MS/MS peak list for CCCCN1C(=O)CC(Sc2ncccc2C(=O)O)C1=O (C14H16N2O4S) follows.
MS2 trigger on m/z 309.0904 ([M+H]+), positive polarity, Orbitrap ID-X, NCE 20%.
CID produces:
(138.001,28);(154.086,25)
(156.011,100);(208.006,4)
(291.080,16);(309.091,22)
